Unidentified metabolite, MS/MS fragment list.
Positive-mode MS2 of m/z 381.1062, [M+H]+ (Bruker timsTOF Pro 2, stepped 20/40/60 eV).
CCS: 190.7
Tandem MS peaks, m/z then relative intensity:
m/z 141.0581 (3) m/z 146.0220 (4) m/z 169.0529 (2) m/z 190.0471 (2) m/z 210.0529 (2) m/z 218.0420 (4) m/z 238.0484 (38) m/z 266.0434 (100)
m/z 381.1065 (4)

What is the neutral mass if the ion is [M+H]+? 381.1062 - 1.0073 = 380.0989 Da.
For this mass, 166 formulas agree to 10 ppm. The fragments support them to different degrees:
C13H13FN8O5 -1.0 ppm, 100%
C13H21N2O9P +1.2 ppm, 100%
C18H15F3N2O4 +1.4 ppm, 100%
C15H16F4N2O5 -1.6 ppm, 100%
C16H12N8O4 +2.0 ppm, 100%
The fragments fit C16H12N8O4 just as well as C18H15F3N2O4, but the true formula is C18H15F3N2O4 (+1.4 ppm, RDBE 11).
The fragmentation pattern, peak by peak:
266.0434 C13H7F3NO2+, loss of C5H9NO2
238.0484 C12H7F3NO+, loss of C6H9NO3
146.0220 C6H3F3N+, loss of C12H13NO4
Structural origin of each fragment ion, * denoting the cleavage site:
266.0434 *C(=O)c1ccc(Oc2ccc(C(F)(F)F)cn2)cc1
238.0484 *c1ccc(Oc2ccc(C(F)(F)F)cn2)cc1
146.0220 *c1ccc(C(F)(F)F)cn1
The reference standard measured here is 1-(4-{[5-(trifluoromethyl)pyridin-2-yl]oxy}benzoyl)pyrrolidine-2-carboxylic acid, C18H15F3N2O4, O=C(O)C1CCCN1C(=O)c1ccc(Oc2ccc(C(F)(F)F)cn2)cc1.
